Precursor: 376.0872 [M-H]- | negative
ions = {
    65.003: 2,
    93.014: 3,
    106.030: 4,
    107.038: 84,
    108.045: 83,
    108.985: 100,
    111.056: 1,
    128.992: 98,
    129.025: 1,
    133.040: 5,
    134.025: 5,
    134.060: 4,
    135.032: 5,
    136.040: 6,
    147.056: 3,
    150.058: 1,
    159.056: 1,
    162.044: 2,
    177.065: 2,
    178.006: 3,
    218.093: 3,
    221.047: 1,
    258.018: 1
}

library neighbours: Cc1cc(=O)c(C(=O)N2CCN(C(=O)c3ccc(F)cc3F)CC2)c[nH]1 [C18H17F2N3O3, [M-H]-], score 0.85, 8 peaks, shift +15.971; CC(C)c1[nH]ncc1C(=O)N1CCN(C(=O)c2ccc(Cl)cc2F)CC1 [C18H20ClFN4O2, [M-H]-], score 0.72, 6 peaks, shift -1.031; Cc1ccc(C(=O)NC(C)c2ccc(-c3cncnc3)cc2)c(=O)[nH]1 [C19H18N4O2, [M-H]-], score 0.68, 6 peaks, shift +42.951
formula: C18H17ClFN3O3
smiles: Cc1cc(=O)[nH]cc1C(=O)N1CCN(C(=O)c2ccc(Cl)cc2F)CC1
instrument: Bruker timsTOF Pro 2
collision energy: 60 eV
ccs: 196.2
